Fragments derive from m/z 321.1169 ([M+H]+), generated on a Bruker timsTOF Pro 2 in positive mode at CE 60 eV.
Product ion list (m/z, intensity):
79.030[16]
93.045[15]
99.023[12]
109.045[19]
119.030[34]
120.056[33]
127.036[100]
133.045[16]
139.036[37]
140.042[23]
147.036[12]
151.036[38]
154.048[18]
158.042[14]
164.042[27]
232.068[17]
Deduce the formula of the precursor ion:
C15H15F2N4O2+
Interpreted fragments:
164.042 C10H6F2+, 154.048 C8H6F2N+, 151.036 C9H5F2+, 139.036 C8H5F2+, 127.036 C7H5F2+
Deduce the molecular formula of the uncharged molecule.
C15H14F2N4O2
Functional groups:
amide; aniline nitrogen; benzene ring; morpholine; aryl fluoride
What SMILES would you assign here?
NC(=O)c1ccc(N2CCOC(c3ccc(F)cc3F)C2)nn1
